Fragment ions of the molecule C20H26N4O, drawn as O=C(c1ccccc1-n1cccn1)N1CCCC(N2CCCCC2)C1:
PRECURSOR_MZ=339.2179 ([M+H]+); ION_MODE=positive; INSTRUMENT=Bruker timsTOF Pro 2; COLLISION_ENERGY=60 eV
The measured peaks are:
# Peak m/z | rel_int | assignment
171.0561 | 100 | C10H7N2O+
116.0503 | 19 | C8H6N+
144.0454 | 11 | C9H6NO+
145.0415 | 10 | 
130.0307 | 8 | C8H4NO+
89.0391 | 6 | C7H5+
153.0456 | 5 | C10H5N2+
143.0614 | 4 | C9H7N2+
Collision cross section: 173.1
